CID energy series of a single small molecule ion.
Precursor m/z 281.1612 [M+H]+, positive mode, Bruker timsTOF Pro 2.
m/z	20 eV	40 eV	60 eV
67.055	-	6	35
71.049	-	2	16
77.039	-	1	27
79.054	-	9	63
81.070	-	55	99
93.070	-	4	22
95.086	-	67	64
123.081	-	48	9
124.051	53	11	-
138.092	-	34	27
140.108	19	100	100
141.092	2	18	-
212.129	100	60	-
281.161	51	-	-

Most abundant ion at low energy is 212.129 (C11H18NO3+); at high energy it is 140.108 (C8H14NO+).
Fragmentation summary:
212.129 C11H18NO3+; 141.092 C8H13O2+; 140.108 C8H14NO+; 138.092 C8H12NO+; 124.051 C5H6N3O+; 123.081 C8H11O+; 95.086 C7H11+; 93.070 C7H9+
Which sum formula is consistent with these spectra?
C13H20N4O3
Which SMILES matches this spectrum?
C1CCCN(C(=O)CCn2cncn2)C1CCC(=O)O
Exam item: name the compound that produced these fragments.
3-{1-[3-(1H-1,2,4-triazol-1-yl)propanoyl]piperidin-2-yl}propanoic acid
